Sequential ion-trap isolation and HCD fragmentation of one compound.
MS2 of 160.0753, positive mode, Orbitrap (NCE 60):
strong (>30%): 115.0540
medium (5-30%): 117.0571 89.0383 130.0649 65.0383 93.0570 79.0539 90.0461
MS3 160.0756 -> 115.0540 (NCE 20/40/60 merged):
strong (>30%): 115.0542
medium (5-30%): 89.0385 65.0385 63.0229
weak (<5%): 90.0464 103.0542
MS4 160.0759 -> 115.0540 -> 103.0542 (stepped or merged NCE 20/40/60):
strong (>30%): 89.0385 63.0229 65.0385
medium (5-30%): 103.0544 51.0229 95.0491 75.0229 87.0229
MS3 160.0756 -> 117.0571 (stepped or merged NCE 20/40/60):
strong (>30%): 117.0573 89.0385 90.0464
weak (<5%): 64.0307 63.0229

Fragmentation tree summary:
C10H10NO+ -(CH3NO)-> C9H7+ -(C)-> C8H7+
C10H10NO+ -(C2H3O)-> C8H7N+
ADDUCT: [M+H]+
FORMULA: C10H9NO
SMILES: Nc1cccc(-c2ccco2)c1
NAME: 3-(furan-2-yl)aniline
